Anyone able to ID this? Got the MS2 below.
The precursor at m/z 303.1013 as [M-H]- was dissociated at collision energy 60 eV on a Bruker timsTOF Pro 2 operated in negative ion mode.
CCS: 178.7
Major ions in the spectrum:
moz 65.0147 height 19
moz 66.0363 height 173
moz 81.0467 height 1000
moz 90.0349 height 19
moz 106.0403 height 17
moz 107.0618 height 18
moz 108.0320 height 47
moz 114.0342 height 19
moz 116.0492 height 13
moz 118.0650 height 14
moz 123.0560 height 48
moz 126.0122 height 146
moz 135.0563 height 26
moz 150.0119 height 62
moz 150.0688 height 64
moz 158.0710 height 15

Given [M-H]-, one obtains M = 303.1013 + 1.0073 = 304.1086 Da.
50 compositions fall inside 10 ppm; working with C15H17ClN4O (-1.7 ppm; RDBE 9).
Explaining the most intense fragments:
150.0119 C8H5ClN-, loss of C7H11N3O
126.0122 C6H5ClN-, loss of C9H11N3O
123.0560 C6H7N2O-, loss of C9H9ClN2
81.0467 C4H5N2-, loss of C11H11ClN2O
66.0363 C4H4N-, loss of C11H12ClN3O
Result: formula C15H17ClN4O, SMILES Cc1cc(C(=O)N2CCN(c3cccc(Cl)c3)CC2)[nH]n1
